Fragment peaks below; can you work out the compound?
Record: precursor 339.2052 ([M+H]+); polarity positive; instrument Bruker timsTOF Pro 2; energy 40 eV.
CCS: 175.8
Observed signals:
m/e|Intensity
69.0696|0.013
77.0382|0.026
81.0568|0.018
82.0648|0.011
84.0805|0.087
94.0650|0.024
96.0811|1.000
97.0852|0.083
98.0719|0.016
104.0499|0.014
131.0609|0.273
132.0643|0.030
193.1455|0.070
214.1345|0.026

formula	C17H22N8
groups	tertiary amine; benzene ring; pyrrolidine
smiles	Cc1nc(C)n(CC2CCCN2Cc2nnnn2-c2ccccc2)n1
